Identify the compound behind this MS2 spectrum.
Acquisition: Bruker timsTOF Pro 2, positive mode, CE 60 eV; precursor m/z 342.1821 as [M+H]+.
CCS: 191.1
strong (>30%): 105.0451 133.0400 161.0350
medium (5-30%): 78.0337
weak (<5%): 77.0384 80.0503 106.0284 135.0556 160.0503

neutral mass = 341.1739
precursor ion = C19H24N3O3+
fragments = 161.0350 C8H5N2O2+, 133.0400 C7H5N2O+, 105.0451 C6H5N2+
diagnostic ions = 77.0384 = phenyl
formula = C19H23N3O3
rdbe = 10
groups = amide, alcohol, benzene ring, imidazole
smiles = O=C(c1ccc2c(c1)[nH]c(=O)n2C1CCCC1)N1CC(O)(C2CC2)C1
name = 1-cyclopentyl-5-(3-cyclopropyl-3-hydroxyazetidine-1-carbonyl)-2,3-dihydro-1H-1,3-benzodiazol-2-one
